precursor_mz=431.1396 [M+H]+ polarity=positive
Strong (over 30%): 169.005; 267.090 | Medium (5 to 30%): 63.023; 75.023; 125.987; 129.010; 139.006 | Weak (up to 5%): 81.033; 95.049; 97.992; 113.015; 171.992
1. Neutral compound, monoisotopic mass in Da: 430.1320
2. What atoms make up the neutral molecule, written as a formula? C20H20ClFN6O2
3. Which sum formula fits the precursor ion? C20H21ClFN6O2+
4. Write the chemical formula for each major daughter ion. 267.090 C13H16ClN2O2+, 169.005 C8H6ClO2+, 75.023 C6H3+
5. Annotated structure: N1(C(=O)c2cc(Cl)ccc2OC)CCN(Cc2nnnn2-c2cccc(F)c2)CC1
6. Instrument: Orbitrap ID-X, MSn scans merged into one pseudo-MS2
7. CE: merged NCE 15/20/40/60
